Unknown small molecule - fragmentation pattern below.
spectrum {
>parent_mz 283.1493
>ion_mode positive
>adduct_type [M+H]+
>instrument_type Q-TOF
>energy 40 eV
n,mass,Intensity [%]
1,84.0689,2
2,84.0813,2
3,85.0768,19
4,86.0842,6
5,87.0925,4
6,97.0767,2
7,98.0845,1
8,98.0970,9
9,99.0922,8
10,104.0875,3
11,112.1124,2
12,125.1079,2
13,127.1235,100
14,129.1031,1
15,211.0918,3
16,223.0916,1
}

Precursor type [M+H]+; M(neutral) = 283.1493 - 1.0073 = 282.1420 Da.
Mass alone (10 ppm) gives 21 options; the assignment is C11H23FN2O3S, error +2.4 ppm, RDBE 1.
MS2 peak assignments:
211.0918 C7H16FN2O2S+, loss of C4H8O
127.1235 C7H15N2+, loss of C4H9FO3S
99.0922 C5H11N2+, loss of C6H13FO3S
98.0970 C6H12N+, loss of C5H12FNO3S
87.0925 C4H11N2+, loss of C7H13FO3S
86.0842 C4H10N2+, loss of C7H14FO3S
85.0768 C4H9N2+, loss of C7H15FO3S
Answer: C11H23FN2O3S, CCC(CO)N1CCN(S(=O)(=O)CCCF)CC1
